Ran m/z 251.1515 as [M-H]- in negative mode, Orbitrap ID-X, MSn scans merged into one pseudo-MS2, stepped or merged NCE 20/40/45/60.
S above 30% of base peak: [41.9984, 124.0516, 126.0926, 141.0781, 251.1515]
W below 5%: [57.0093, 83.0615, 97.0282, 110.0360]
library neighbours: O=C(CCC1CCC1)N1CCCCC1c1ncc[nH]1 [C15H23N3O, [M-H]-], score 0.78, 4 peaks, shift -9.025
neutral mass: 252.1586
formula: C12H20N4O2
precursor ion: C12H19N4O2-
diagnostic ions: 41.9984 = cyanate
smiles: O=C(NCCCc1n[nH]c(=O)[nH]1)C1CCCCC1
name: N-[3-(5-oxo-2,5-dihydro-1H-1,2,4-triazol-3-yl)propyl]cyclohexanecarboxamide
